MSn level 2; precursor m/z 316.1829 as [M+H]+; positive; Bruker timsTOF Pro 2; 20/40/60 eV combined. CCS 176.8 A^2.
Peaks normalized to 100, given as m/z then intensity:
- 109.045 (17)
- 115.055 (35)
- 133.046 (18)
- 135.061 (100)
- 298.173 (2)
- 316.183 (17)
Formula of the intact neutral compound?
C18H22FN3O
Structure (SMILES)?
CCn1ccnc1C1OCCC1NCC=Cc1ccc(F)cc1
What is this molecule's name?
(2S,3S)-2-(1-ethyl-1H-imidazol-2-yl)-N-[3-(4-fluorophenyl)prop-2-en-1-yl]oxolan-3-amine
